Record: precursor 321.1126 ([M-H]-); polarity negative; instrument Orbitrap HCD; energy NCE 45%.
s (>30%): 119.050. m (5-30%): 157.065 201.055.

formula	C20H18O4
rdbe	12
np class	Shikimates and Phenylpropanoids / Flavonoids / Chalcones
name	Isobavachromene
smiles	CC1(C)C=Cc2c(ccc(C(=O)C=Cc3ccc(O)cc3)c2O)O1
main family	Moraceae
